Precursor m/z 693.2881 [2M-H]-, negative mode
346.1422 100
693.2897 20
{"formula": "C17H21N3O5", "instrument": "Bruker timsTOF Pro 2", "collision_energy": "20 eV", "ccs": "259.7"}
